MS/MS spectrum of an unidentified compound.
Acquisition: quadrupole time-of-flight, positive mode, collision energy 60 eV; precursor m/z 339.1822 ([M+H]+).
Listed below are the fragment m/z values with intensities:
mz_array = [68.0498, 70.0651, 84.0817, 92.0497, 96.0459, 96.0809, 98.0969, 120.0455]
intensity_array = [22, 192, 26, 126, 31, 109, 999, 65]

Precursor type [M+H]+; M(neutral) = 339.1822 - 1.0073 = 338.1749 Da.
Only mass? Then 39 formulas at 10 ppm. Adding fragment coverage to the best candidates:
C12H22N10S -0.1 ppm, 100%
C14H25F3N4S -0.8 ppm, 100%
C16H23FN4O3 -1.5 ppm, 100%
C19H22N4O2 +1.9 ppm, 100%
Tie-break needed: C19H22N4O2 = C12H22N10S on fragment coverage. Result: C19H22N4O2 (+1.9 ppm, RDBE 11).
Diagnostic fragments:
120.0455 C7H6NO+, loss of C12H17N3O
98.0969 C6H12N+, loss of C13H11N3O2
96.0809 C6H10N+, loss of C13H13N3O2
96.0459 C5H6NO+, loss of C14H17N3O
92.0497 C6H6N+, loss of C13H17N3O2
70.0651 C4H8N+, loss of C15H15N3O2
Substructure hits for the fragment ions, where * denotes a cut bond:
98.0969 *C1CCCCN1C
96.0809 *C1CCCCN1C
92.0497 *Nc1cccc(*)c1
70.0651 *CCCN(*)C
Final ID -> CN1CCCCC1C(=O)Nc1cccc(C(=O)Nc2ccccn2)c1 | C19H22N4O2
